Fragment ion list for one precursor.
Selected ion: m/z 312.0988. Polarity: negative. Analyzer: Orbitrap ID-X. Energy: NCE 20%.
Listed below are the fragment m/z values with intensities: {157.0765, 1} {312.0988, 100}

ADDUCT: [M-H]-
FORMULA: C16H15N3O4
SMILES: c1cccc(Cc2c(O)[nH]c3c(c2=O)c(=O)n(C)c(=O)n3C)c1
